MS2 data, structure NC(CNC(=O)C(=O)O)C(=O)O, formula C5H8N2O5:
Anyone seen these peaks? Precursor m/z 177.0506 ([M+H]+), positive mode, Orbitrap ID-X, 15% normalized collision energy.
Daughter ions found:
42.034 4
59.060 49
70.029 12
86.024 5
87.055 60
88.039 74
105.066 45
107.000 20
115.050 7
116.034 100
131.045 14
133.061 5
159.040 5
160.024 18
177.051 27
